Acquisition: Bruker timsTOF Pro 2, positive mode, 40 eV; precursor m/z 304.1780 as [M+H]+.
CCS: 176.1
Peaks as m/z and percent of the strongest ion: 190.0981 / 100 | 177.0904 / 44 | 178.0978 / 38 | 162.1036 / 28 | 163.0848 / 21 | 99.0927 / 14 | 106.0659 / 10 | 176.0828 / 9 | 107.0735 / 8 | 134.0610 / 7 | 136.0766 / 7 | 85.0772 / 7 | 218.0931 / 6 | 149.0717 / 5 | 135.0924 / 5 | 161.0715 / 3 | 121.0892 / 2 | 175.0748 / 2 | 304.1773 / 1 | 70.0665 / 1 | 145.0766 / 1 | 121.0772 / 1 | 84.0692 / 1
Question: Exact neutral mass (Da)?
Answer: 303.1695
Question: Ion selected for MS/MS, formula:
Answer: C15H22N5O2+
Question: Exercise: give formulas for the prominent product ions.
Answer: 218.0931 C11H12N3O2+, 190.0981 C10H12N3O+, 178.0978 C9H12N3O+, 176.0828 C9H10N3O+, 162.1036 C9H12N3+, 99.0927 C5H11N2+, 85.0772 C4H9N2+
Question: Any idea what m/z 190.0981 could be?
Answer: C10H12N3O+
Question: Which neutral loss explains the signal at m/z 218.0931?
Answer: C4H10N2
Question: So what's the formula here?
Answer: C15H21N5O2
Question: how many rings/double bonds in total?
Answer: 8
Question: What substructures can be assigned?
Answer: amide; secondary amine; pyridine; piperazine; pyrazole
Question: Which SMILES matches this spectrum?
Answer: Cc1cc(C)c2c(OCC(=O)N3CCNCC3)nn(C)c2n1
